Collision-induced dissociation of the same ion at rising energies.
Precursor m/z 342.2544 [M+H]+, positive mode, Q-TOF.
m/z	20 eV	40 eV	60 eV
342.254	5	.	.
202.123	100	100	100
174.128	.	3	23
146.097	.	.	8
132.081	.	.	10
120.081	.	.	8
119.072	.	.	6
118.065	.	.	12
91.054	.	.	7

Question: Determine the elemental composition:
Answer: C21H31N3O
Question: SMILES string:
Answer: O=C(c1ccc(N2CCCCCC2)cc1)N(C1CCNCC1)C1CC1
